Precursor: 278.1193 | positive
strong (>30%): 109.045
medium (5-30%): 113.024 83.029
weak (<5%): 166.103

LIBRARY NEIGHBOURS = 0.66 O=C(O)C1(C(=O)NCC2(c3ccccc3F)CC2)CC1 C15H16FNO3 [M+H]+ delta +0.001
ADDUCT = [M+H]+
FORMULA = C15H16FNO3
FRAGMENTS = 113.024 C5H5O3+; 109.045 C7H6F+
GROUPS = carboxylic acid; amide; benzene ring; aryl fluoride
SMILES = O=C(O)C1CC1C(=O)N(Cc1cccc(F)c1)C1CC1
INSTRUMENT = Bruker timsTOF Pro 2
COLLISION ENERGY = 40 eV
CCS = 161.5
